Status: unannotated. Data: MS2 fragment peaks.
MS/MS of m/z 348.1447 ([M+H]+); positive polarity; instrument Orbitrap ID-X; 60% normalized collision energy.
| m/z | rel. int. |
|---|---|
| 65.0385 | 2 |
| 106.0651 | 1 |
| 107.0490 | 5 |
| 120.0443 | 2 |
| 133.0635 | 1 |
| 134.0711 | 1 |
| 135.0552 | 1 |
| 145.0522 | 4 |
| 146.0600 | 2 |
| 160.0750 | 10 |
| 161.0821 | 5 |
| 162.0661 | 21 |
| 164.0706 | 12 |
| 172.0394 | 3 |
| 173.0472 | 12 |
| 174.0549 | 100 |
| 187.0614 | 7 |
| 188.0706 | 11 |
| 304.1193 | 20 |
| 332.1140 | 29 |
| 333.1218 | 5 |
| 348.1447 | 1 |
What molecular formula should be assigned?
C19H17N5O2
In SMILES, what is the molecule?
CC1(C)C(=O)Nc2ccc(C(=O)Nc3ccc(-n4cnnc4)cc3)cc21
